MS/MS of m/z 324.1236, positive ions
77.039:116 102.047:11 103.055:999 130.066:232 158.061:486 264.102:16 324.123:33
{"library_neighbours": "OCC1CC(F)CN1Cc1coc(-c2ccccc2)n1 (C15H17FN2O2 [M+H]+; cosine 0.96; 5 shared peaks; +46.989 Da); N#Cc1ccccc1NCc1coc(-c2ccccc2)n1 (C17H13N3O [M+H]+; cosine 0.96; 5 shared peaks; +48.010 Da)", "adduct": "[M+H]+", "formula": "C19H17NO4", "precursor_ion": "C19H18NO4+", "fragments": "158.061 C10H8NO+; 130.066 C9H8N+; 103.055 C8H7+; 77.039 C6H5+", "groups": "ester, methoxy, benzene ring", "smiles": "O=C(Cc1ccc(OCc2coc(-c3ccccc3)n2)cc1)OC", "name": "methyl 2-{4-[(2-phenyl-1,3-oxazol-4-yl)methoxy]phenyl}acetate", "instrument": "Bruker timsTOF Pro 2", "collision_energy": "stepped 20/40/60 eV", "ccs": "169.9"}
